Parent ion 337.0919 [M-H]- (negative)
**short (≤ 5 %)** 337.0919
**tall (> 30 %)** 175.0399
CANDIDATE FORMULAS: C11H18F4O7 (+0.9 ppm), C16H18O8 (-2.9 ppm), C20H18O3S (+4.5 ppm), C13H18F3N2O3P (-4.5 ppm); 43 CHNOPSFCl formulas within 5 ppm
FORMULA: C16H18O8
PRECURSOR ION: C16H17O8-
FRAGMENTS: 175.0399 C10H7O3-
NEUTRAL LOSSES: C6H10O5 (an anhydrohexose) to 175.0399
CLASS: Organooxygen compounds / Carbohydrates and carbohydrate conjugates
NAME: alpha-Hydrojuglone 4-glucoside
SMILES: O(c1ccc(O)c2cccc(O)c12)C1OC(CO)C(O)C(O)C1O
MAIN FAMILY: Juglandaceae
INSTRUMENT: Orbitrap ID-X
COLLISION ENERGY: NCE 15%
